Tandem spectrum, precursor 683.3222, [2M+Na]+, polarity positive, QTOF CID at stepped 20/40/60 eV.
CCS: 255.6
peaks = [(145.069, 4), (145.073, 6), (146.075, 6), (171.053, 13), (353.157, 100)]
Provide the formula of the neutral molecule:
C15H21F3N4O
Looking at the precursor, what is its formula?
C30H42F6N8NaO2+
Major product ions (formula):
171.053 C8H8N2NaO+, 146.075 C5H11F2NNa+, 145.073 C7H10N2Na+
Note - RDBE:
6
Elucidated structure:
Cc1cccnc1CNC(=O)NC1CCN(CC(F)(F)F)CC1
